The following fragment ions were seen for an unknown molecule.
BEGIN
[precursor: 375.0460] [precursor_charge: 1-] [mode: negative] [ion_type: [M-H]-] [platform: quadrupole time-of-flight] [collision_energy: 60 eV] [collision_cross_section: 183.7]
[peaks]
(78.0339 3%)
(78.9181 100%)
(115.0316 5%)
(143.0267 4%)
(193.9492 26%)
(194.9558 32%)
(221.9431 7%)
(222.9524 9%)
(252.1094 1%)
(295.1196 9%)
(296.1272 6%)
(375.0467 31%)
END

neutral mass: 376.0535
diagnostic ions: 78.9181 = bromide
formula: C16H17BrN4O2
rdbe: 10
smiles: O=C1CC2(CCN(C(=O)c3c[nH]c4ncc(Br)cc34)CC2)CN1
